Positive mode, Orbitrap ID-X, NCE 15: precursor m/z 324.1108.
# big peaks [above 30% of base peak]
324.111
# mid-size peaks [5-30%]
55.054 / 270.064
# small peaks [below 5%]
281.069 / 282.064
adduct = [M+H]+
formula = C15H18ClN3O3
smiles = O=C(c1ccc([N+](=O)[O-])cc1Cl)N1CCN(CC2CC2)CC1
